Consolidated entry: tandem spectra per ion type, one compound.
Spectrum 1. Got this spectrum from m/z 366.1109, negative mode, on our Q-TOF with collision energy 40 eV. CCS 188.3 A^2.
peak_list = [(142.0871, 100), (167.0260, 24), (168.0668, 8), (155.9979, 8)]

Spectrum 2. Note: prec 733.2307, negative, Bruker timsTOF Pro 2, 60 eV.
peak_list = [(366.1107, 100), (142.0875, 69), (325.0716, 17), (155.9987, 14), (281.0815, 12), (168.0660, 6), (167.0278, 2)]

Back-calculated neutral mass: 367.1182 from 366.1109 as [M-H]-, 367.1190 from 733.2307 as [2M-H]-.
Write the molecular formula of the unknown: C18H22ClNO5. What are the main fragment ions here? from the [M-H]- precursor, 168.0668 C8H10NO3-; 167.0260 C9H8ClO-; 155.9979 C7H5ClO2-; 142.0871 C7H12NO2-. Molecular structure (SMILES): O=C(Cc1cc(Cl)c2c(c1)OCCCO2)NC1CCC(C(=O)O)CC1.
